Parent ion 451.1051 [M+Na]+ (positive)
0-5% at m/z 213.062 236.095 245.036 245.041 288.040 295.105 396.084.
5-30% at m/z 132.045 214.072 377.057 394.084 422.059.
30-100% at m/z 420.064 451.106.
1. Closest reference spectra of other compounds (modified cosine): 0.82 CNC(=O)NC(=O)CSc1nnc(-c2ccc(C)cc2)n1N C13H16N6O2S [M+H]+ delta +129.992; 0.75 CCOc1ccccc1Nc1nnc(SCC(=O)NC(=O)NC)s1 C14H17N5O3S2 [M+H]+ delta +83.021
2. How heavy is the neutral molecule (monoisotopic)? 428.1154
3. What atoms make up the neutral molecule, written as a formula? C20H20N4O5S
4. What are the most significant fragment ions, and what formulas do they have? 420.064 C19H15N3NaO5S+, 394.084 C18H17N3NaO4S+, 377.057 C18H14N2NaO4S+
5. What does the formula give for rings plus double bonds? 13
6. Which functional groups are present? amide, imide, methoxy, urea, thioether, benzene ring
7. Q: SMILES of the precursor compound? COc1cc(OC)cc(-c2nnc(SC(C(=O)NC(=O)NC)c3ccccc3)o2)c1
8. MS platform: Bruker timsTOF Pro 2
9. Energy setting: 20/40/60 eV combined
10. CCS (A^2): 213.4
